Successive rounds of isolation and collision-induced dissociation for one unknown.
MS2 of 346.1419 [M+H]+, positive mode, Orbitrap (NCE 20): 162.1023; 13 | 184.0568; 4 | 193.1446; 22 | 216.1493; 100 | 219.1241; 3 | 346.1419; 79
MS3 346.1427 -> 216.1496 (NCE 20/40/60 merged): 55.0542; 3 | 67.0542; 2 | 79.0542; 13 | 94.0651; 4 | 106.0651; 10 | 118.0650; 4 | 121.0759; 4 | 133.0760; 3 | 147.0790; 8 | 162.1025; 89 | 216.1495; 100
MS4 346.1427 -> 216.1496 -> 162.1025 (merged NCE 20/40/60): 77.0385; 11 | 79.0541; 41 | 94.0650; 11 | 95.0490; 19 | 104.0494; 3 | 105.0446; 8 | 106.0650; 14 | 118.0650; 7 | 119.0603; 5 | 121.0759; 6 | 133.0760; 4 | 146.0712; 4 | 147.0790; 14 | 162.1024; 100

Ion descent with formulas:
C17H21ClN5O+ -(C4H3ClN2O)-> C13H18N3+ -(C4H6)-> C9H12N3+
Formula: C17H20ClN5O
Name: 4-{4-[(5-chloropyrimidin-2-yl)oxy]piperidin-1-yl}-5,6,7,8-tetrahydroquinazoline
Smiles: Clc1cnc(OC2CCN(c3ncnc4c3CCCC4)CC2)nc1
